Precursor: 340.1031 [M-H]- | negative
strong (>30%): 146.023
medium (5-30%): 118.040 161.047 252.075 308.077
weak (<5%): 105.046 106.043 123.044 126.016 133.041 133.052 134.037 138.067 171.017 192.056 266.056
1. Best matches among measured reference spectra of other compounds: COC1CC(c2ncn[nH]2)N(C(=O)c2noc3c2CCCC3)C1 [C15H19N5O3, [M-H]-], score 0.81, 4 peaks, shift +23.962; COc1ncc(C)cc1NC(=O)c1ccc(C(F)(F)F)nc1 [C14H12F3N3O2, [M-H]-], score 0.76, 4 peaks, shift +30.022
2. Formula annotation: C14H14F3N5O2
3. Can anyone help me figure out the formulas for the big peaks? 308.077 C13H9F3N5O-; 161.047 C7H5N4O-; 146.023 C6H3F3N-
4. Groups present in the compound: amide; methoxy; pyridine; pyrrolidine; trifluoromethyl
5. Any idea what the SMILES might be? COC1CN(C(=O)c2ccncc2C(F)(F)F)CC1c1c[nH]nn1
6. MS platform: Bruker timsTOF Pro 2
7. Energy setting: 40 eV
8. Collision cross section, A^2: 171.7
